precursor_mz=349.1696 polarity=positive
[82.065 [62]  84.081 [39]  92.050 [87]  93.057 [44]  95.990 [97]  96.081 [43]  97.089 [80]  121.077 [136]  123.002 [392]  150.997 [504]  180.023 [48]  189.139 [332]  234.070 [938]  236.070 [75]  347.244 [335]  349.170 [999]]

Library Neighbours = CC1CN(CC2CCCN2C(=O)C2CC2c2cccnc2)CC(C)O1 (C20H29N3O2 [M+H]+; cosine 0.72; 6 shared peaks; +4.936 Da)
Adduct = [M+H]+
Formula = C17H24N4O2S
Precursor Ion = C17H25N4O2S+
Smiles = CC1CN(CC2CCCN2C(=O)c2csc3cncn23)CC(C)O1
Instrument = Bruker timsTOF Pro 2
Collision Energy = stepped 20/40/60 eV
Ccs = 187.6
